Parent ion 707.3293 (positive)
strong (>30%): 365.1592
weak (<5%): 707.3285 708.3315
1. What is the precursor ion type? [2M+Na]+
2. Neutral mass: 342.1692
3. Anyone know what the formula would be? C18H22N4O3
4. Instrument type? Bruker timsTOF Pro 2
5. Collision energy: 20/40/60 eV combined
6. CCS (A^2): 254.0
